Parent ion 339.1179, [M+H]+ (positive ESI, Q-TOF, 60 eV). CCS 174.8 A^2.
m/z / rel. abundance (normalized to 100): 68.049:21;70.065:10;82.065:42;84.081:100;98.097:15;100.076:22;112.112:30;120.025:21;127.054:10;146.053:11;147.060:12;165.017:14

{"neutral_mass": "338.1100", "precursor_ion": "C16H20FN2O3S+", "fragments": "120.025 C7H3FN+, 112.112 C7H14N+, 100.076 C5H10NO+, 98.097 C6H12N+, 84.081 C5H10N+, 82.065 C5H8N+, 70.065 C4H8N+, 68.049 C4H6N+", "formula": "C16H19FN2O3S", "smiles": "C1CN(S(=O)(=O)c2ccc(F)cc2C#N)CCC1OC1CCC1"}
